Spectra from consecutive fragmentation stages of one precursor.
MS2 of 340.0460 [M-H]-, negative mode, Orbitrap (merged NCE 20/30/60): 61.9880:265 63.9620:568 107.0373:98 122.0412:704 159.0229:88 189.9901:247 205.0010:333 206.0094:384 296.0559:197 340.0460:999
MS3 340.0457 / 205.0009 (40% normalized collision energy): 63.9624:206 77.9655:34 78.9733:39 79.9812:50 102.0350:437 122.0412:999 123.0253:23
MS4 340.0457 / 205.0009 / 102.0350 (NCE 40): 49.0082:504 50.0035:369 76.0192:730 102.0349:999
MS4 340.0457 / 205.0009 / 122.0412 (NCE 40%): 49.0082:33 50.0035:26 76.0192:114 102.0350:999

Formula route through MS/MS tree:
C15H12F2NO4S-, minus C8H7O2 gives C7H5F2NO2S-, minus F2HO2S gives C7H4N-
Formula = C15H13F2NO4S
Smiles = O=C(O)c1cccc(CNS(=O)(=O)c2ccc(C(F)F)cc2)c1
